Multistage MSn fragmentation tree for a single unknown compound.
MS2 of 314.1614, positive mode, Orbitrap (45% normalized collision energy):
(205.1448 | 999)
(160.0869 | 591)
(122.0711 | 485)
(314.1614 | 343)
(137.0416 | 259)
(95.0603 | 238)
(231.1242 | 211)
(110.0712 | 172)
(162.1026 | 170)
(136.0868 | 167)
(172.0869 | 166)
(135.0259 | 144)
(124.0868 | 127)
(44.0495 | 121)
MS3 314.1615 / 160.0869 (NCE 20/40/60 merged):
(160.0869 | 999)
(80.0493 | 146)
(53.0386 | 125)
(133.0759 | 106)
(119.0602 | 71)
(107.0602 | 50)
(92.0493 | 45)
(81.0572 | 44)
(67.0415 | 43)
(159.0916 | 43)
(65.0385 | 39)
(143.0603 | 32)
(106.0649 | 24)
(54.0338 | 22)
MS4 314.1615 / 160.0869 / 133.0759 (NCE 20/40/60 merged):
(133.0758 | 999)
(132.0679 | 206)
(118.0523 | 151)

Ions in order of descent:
C16H20N5O2+, minus C7H10N2O2 gives C9H10N3+, minus CHN gives C8H9N2+
- Ion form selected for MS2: [M+H]+
- Formula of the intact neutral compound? C16H19N5O2
- Can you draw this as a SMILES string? Cc1ccc(N2CC3CN(C(=O)c4cc(C)on4)CC3C2)nn1
